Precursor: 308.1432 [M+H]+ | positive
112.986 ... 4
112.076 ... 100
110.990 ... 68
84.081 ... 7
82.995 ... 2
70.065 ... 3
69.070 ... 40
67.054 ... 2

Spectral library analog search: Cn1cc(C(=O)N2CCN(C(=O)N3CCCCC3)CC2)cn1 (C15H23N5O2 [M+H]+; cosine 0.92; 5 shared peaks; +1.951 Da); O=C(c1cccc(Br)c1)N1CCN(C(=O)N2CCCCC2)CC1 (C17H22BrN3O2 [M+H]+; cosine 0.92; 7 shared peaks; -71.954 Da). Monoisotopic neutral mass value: 307.1354. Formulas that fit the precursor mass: C8H21N9S2 (-0.7 ppm), C15H21N3O2S (+1.5 ppm), C10H22ClN7S (+4.3 ppm), C11H21N3O7 (-6.6 ppm), C7H17F4N7O2 (-6.7 ppm); 31 CHNOPSFCl formulas within 10 ppm. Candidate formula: C15H21N3O2S. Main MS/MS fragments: 112.076 C6H10NO+; 110.990 C5H3OS+; 69.070 C5H9+. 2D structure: O=C(c1cccs1)N1CCN(C(=O)N2CCCCC2)CC1. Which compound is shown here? 1-(piperidine-1-carbonyl)-4-(thiophene-2-carbonyl)piperazine. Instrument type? Bruker timsTOF Pro 2. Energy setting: 40 eV. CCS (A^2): 165.3.
